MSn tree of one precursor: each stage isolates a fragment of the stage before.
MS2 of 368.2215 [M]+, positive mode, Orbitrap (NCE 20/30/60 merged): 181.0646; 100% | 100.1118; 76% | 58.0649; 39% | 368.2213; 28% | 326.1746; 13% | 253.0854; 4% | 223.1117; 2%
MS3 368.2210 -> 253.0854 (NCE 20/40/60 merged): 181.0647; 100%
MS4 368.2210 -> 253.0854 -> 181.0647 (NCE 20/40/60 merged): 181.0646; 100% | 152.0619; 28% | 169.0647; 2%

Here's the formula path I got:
C23H30NO3+ -(C7H17N)-> C16H13O3+ -(C3H4O2)-> C13H9O+
- what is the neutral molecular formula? C23H30NO3+
- Structure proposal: CC(C)[N+](C)(CCOC(=O)C1c2ccccc2Oc2ccccc21)C(C)C
- Any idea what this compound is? propantheline
